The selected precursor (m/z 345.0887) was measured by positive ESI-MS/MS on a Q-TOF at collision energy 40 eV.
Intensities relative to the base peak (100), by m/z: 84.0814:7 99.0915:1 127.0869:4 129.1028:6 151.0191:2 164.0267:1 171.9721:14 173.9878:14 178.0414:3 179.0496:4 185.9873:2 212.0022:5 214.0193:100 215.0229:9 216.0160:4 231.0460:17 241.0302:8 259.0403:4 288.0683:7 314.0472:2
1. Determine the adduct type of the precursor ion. [M+H]+
2. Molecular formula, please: C14H18Cl2N4O2
3. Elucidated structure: N(C)C(=O)NCC(=O)NC1CCN(c2ccc(Cl)cc2Cl)C1
